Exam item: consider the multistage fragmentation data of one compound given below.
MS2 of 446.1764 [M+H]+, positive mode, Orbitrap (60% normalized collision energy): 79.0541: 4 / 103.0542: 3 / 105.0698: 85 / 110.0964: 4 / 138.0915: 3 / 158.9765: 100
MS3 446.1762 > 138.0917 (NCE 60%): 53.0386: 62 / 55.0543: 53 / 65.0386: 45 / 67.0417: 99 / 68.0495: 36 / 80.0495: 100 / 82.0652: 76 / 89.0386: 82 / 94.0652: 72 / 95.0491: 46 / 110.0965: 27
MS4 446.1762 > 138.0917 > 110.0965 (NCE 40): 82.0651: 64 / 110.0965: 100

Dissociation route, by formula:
C24H30Cl2N3O+ -(C16H18Cl2N2)-> C8H12NO+ -(CO)-> C7H12N+
formula	C24H29Cl2N3O
class	Azaspirodecane derivatives
smiles	C1N(C(=O)NCc2ccc(C)cc2)CCCC12CCN(Cc1ccc(Cl)c(Cl)c1)C2
